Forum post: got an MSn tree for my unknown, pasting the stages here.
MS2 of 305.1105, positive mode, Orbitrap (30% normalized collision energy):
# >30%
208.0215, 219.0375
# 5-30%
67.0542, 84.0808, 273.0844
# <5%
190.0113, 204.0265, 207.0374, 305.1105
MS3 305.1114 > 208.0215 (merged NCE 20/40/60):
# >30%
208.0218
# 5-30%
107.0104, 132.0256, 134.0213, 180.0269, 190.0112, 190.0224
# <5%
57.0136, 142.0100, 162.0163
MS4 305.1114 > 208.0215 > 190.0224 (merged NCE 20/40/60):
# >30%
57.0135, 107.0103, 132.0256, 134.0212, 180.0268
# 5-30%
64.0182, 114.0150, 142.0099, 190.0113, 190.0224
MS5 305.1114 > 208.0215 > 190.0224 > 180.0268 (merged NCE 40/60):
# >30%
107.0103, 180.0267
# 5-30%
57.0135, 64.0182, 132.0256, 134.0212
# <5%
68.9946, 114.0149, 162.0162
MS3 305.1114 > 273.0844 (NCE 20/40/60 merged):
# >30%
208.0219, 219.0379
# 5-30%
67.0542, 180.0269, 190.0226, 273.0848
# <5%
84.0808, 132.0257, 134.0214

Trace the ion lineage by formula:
C13H16F3N2O3+ -(CH4O)-> C12H12F3N2O2+
Question: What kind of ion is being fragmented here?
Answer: [M+H]+
Question: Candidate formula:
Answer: C13H15F3N2O3
Question: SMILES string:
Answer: COC1CCN(C(=O)c2cc(C(F)(F)F)c[nH]c2=O)CC1
